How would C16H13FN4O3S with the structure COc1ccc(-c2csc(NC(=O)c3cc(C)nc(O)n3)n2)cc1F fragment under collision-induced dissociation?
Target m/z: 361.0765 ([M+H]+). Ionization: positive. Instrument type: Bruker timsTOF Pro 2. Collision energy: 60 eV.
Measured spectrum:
#MZ	Rel. Int.	label
109.0413	16
111.0564	16
139.0566	16
140.0102	19
168.0049	48
208.0110	77
236.0057	100
251.0296	34	C11H8FN2O2S+
Ion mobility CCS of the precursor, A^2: 188.2
